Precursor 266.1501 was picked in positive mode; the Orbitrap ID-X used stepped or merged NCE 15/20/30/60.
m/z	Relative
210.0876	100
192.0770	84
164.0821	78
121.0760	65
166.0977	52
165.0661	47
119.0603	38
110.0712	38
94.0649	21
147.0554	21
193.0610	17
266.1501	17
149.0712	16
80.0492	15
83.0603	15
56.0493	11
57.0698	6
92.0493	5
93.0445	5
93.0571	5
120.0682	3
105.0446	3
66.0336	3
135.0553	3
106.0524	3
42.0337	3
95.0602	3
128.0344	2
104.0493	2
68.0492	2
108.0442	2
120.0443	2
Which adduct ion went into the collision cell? [M+H]+. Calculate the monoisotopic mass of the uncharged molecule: 265.1426. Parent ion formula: C13H20N3O3+. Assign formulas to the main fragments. 210.0876 C9H12N3O3+; 192.0770 C9H10N3O2+; 164.0821 C8H10N3O+. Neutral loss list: C4H8 (butene) to 210.0876. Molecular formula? C13H19N3O3. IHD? 6. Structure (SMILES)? Cn1cc(C2C(C(=O)O)CC(=O)N2C(C)(C)C)cn1. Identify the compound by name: 1-tert-butyl-2-(1-methyl-1H-pyrazol-4-yl)-5-oxopyrrolidine-3-carboxylic acid.
